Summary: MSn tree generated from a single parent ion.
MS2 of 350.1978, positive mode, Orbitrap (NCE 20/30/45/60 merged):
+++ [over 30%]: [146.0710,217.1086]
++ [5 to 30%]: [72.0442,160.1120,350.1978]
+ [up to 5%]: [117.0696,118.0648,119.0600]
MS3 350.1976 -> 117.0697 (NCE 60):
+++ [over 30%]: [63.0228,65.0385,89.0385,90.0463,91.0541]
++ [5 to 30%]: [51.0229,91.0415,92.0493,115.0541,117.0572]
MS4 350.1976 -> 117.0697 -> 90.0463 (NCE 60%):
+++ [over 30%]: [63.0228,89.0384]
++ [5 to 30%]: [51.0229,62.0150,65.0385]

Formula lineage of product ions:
C20H24N5O+ -(C11H15N5O)-> C9H9+ -(C2H3)-> C7H6+
ADDUCT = [M+H]+
FORMULA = C20H23N5O
SMILES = Cc1cnc2c(cnn2CC(=O)NCCN2CCc3ccccc3C2)c1
